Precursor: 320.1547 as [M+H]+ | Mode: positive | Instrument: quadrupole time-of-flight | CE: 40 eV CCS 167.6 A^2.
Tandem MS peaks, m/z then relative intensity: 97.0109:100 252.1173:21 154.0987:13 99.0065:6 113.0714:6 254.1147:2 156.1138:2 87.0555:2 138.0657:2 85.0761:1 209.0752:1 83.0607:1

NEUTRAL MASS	319.1467
PRECURSOR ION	C15H22N5OS+
FRAGMENTS	252.1173 C12H18N3OS+; 154.0987 C7H12N3O+; 113.0714 C5H9N2O+; 97.0109 C5H5S+
FORMULA	C15H21N5OS
RDBE	8
GROUPS	tertiary amine; urea; piperazine; thiophene; imidazole
NAME	N-[2-(1H-imidazol-1-yl)ethyl]-4-[(thiophen-3-yl)methyl]piperazine-1-carboxamide
SMILES	c1(CN2CCN(C(=O)NCCn3ccnc3)CC2)ccsc1
